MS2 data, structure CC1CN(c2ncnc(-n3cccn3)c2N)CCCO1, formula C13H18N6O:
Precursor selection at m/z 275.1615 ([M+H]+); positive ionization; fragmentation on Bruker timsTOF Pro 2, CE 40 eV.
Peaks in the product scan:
abundant (above 30% of base peak): [187.0734 201.0896 215.1047 216.1115]
less abundant (5-30%): [162.0793 174.0792]
CCS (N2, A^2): 160.6
